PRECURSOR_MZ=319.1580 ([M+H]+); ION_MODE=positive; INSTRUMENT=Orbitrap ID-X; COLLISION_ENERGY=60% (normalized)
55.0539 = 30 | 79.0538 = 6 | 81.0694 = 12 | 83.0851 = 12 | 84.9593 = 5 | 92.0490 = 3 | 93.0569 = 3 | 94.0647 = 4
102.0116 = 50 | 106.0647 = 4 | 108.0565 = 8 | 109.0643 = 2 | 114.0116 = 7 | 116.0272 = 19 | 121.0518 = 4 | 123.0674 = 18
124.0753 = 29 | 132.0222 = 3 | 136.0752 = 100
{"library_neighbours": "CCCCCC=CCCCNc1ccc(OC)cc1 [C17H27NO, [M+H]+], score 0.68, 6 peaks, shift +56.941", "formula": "C16H22N4OS", "smiles": "C1CCC(n2c(CNc3cccc(OC)c3)n[nH]c2=S)CC1"}
